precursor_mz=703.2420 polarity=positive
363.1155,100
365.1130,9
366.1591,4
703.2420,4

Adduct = [2M+Na]+
Formula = C16H21FN2O3S
Instrument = Bruker timsTOF Pro 2
Collision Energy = 20 eV
Ccs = 246.1
